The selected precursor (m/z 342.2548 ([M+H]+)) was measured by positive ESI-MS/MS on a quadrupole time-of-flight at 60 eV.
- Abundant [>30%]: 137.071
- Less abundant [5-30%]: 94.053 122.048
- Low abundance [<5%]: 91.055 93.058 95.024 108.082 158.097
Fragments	137.071 C7H9N2O+, 108.082 C7H10N+
Formula	C21H31N3O
Groups	amide; benzene ring; pyrazole
Smiles	c1c(C(=O)Nc2c(C)cccc2C(C)C)nn(C(C)(C)C)c1C(C)C
